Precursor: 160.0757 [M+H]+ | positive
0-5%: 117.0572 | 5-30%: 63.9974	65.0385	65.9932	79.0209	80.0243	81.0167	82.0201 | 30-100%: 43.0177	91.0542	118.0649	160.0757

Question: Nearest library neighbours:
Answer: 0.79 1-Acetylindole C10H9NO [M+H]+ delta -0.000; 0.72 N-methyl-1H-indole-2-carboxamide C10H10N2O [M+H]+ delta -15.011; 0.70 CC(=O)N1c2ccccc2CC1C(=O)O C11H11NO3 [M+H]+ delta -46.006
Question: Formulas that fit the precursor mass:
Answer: C10H9NO (+0.1 ppm)
Question: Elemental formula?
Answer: C10H9NO
Question: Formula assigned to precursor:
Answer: C10H10NO+
Question: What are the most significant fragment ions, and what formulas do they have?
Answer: 118.0649 C8H8N+, 117.0572 C8H7N+, 43.0177 C2H3O+
Question: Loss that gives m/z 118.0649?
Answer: C2H2O
Question: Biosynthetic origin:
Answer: Alkaloids > Tryptophan alkaloids
Question: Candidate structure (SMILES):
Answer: CC(=O)c1c[nH]c2ccccc12
Question: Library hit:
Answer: 3-Acetylindole
Question: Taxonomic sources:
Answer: Strychnos cathayensis
Question: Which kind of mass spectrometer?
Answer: Orbitrap ID-X, MSn scans merged into one pseudo-MS2
Question: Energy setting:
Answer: NCE 20/30/40/60 merged
